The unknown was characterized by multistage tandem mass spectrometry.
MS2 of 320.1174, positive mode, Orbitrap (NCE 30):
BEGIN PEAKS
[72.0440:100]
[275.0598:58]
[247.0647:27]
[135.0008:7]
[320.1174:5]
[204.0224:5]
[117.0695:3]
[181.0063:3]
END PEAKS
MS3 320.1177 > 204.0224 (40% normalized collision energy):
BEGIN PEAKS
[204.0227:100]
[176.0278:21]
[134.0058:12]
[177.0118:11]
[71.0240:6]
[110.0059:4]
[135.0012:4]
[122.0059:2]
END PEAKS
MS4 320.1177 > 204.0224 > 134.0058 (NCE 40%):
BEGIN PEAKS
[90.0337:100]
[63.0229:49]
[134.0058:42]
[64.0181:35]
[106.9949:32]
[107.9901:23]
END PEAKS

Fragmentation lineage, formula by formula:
C14H18N5O2S+ -(C5H12N2O)-> C9H6N3OS+
What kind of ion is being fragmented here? [M+H]+
From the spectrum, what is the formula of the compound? C14H17N5O2S
SMILES: C1CN(C(=O)N(C)C)CCN1C(=O)c1ncnc2ccsc12
